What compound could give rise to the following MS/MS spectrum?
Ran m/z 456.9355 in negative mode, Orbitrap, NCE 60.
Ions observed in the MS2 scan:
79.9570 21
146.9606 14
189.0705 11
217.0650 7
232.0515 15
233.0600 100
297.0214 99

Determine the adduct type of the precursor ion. [M-H]-. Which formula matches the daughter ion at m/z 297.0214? C16H9O4S-. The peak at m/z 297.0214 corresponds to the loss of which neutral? O6S2. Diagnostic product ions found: 79.9570 = SO3 radical anion. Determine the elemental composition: C16H10O10S3. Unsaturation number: 12. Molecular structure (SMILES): S(=O)(=O)(O)c1cc(O)c2ccc3c(S(=O)(=O)O)cc(S(=O)(=O)O)c4ccc1c2c34. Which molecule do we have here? 8-Hydroxypyrene-1,3,6-trisulfonic acid.
